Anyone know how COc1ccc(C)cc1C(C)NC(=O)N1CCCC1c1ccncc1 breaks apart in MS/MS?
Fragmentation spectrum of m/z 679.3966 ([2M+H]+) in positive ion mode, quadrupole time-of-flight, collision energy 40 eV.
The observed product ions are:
strong (>30%): 340.203 [C20H26N3O2+]
medium (5-30%): 149.096 [C10H13O+] 192.112 [C10H14N3O+]
weak (<5%): 191.106 175.088 [C10H11N2O+]
Ion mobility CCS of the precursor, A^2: 268.4
